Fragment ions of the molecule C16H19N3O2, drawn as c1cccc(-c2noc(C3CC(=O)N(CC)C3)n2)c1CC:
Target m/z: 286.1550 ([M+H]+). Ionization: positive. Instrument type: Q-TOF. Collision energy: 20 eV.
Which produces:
84.0451 22
112.0401 3
112.0762 100
130.0658 17
138.0555 2
140.0713 23
147.0922 33
148.0762 4
201.1028 39
229.0978 14
286.1561 9
